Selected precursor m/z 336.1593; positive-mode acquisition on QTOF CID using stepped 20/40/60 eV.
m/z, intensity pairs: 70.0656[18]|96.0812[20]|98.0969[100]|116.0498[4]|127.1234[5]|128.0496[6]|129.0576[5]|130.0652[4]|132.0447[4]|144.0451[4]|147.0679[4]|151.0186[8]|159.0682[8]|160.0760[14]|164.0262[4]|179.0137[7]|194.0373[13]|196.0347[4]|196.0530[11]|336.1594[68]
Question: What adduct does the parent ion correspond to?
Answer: [M+H]+
Question: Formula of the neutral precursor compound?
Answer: C16H22ClN5O
Question: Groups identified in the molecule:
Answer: methoxy; secondary amine; tertiary amine; benzene ring; piperidine; aryl chloride
Question: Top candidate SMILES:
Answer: COc1ccc(Cl)c(-n2cc(CNC3CCN(C)CC3)nn2)c1
